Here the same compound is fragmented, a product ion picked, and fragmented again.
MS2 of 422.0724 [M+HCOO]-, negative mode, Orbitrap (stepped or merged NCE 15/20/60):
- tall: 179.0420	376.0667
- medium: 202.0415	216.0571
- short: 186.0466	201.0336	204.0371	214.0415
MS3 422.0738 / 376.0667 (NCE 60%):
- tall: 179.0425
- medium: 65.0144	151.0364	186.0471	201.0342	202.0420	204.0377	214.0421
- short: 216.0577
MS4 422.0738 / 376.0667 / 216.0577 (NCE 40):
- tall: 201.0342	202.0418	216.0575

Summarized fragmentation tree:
C19H15ClF2N3O4-, minus CH2O2 gives C18H13ClF2N3O2-, minus C7H6ClFO gives C11H7FN3O-
Formula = C18H14ClF2N3O2
Smiles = O=C(NCC(O)c1cccc(Cl)c1)c1cn[nH]c1-c1c(F)cccc1F
